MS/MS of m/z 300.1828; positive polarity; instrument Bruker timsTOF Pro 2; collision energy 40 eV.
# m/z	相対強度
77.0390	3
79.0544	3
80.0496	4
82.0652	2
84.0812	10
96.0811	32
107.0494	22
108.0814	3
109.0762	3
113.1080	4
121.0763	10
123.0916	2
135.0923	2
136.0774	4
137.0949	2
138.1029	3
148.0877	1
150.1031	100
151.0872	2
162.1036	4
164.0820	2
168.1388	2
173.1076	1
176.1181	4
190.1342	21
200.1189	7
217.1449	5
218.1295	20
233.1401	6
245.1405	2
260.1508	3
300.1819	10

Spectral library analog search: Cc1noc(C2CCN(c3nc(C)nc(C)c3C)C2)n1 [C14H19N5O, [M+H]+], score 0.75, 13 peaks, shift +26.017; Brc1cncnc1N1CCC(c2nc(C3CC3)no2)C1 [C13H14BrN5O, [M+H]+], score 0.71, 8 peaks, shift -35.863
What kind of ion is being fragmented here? [M+H]+
Exact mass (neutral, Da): 299.1746
Give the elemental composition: C16H21N5O
Main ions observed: 190.1342 C11H16N3+; 176.1181 C10H14N3+; 162.1036 C9H12N3+; 150.1031 C8H12N3+; 136.0774 C8H10NO+; 121.0763 C7H9N2+
Moieties: pyrrolidine; pyrimidine
2D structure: Cc1nc(C)c(C)c(N2CCC(c3nc(C4CC4)no3)C2)n1
